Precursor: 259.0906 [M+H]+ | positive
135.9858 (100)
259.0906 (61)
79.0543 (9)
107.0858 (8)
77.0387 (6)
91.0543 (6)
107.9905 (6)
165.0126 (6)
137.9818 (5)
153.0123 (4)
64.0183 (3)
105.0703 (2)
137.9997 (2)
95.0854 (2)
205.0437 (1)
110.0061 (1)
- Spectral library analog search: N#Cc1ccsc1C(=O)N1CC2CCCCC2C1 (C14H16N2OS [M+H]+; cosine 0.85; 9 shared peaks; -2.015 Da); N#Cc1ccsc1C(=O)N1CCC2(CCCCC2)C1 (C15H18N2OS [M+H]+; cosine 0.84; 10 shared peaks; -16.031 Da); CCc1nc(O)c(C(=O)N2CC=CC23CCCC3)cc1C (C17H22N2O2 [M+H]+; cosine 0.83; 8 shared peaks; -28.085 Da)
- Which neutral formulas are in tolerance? C10H17ClF2O3 (-0.4 ppm), C14H14N2OS (+2.5 ppm), C10H14N2O6 (-7.2 ppm); 27 CHNOPSFCl formulas within 10 ppm
- Anyone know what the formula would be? C14H14N2OS
- Molecule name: 2-(2,3,3a,4,7,7a-hexahydro-1H-isoindole-2-carbonyl)thiophene-3-carbonitrile
- Candidate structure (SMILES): N#Cc1ccsc1C(=O)N1CC2CC=CCC2C1
- MS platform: Bruker timsTOF Pro 2
- CE: 20/40/60 eV combined
- CCS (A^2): 156.4
